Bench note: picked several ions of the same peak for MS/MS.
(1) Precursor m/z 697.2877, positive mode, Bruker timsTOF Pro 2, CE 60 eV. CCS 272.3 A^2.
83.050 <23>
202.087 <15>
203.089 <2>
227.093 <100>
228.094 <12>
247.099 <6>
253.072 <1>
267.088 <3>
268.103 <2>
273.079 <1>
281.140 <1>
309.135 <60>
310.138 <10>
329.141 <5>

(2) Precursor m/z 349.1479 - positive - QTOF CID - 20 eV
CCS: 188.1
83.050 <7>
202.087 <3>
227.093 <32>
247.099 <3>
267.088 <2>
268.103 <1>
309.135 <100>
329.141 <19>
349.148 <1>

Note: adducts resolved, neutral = 348.1402 from 697.2877 as [2M+H]+, 348.1406 from 349.1479 as [M+H]+.
Question: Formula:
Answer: C17H18F2N4O2
Question: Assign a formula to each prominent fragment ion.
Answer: from the [M+H]+ precursor, 329.141 C17H18FN4O2+; 309.135 C17H17N4O2+; 227.093 C12H11N4O+; 202.087 C12H12NO2+; 83.050 C5H7O+
Question: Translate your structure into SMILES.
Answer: Cc1[nH]nc(C(F)F)c1NC(=O)c1cccc(NC(=O)C2CC2C)c1
